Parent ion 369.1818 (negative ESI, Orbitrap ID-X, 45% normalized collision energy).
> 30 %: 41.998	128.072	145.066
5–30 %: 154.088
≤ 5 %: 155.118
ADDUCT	[M-H]-
CANDIDATE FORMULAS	C21H26N2O4 (-0.5 ppm), C18H30ClF3O2 (+1.2 ppm), C16H29F3N2O2S (-3.0 ppm), C14H31FN4O2S2 (+4.9 ppm); 32 CHNOPSFCl formulas within 5 ppm
FORMULA	C21H26N2O4
DIAGNOSTIC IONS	41.998 = cyanate
GROUPS	carboxylic acid; amide; tertiary amine; benzene ring; furan
SMILES	C(=O)(O)CN(CC1CC1)C1CC(NC(=O)c2coc3cc(C)c(C)cc23)C1
